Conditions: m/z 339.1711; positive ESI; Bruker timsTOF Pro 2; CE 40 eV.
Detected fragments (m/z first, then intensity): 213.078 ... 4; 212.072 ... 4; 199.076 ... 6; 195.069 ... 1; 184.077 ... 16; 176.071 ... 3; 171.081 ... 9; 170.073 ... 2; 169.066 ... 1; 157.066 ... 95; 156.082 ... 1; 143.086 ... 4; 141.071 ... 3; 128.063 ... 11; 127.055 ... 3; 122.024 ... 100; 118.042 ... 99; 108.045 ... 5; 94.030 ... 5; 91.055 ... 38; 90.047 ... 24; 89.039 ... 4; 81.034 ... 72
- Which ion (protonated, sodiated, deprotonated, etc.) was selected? [M+H]+
- What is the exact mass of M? 338.1630
- Ion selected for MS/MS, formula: C20H23N2O3+
- Assign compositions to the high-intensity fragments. 122.024 C6H4NO2+, 118.042 C8H6O+, 91.055 C7H7+, 90.047 C7H6+, 81.034 C5H5O+
- Suggest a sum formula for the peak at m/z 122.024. C6H4NO2+
- Precursor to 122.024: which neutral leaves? C14H19NO
- Structurally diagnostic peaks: 91.055 = benzyl/tropylium
- Based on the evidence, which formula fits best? C20H22N2O3
- RDB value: 11
- Which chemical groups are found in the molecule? amide; tertiary amine; benzene ring; furan
- Annotation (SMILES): CN(C)Cc1ccc(C(=O)N(Cc2ccco2)Cc2ccco2)cc1
